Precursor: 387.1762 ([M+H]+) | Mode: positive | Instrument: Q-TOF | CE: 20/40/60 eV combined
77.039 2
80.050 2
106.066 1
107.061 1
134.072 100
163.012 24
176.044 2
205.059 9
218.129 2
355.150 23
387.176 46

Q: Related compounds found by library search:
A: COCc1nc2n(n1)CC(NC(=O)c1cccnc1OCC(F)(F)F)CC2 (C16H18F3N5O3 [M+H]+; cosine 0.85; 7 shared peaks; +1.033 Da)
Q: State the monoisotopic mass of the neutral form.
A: 386.1678
Q: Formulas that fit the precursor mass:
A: C16H21F3N6O2 (+2.9 ppm), C16H29F3N2OS2 (+4.1 ppm), C15H31O9P (-4.3 ppm), C17H26F4O5 (-7.0 ppm), C15H29ClF2N4OS (-7.6 ppm); 100 CHNOPSFCl formulas within 10 ppm
Q: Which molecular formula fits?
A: C16H21F3N6O2
Q: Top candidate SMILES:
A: COCc1nc2n(n1)CC(NC(=O)c1cnn(C(C)C)c1C(F)(F)F)CC2
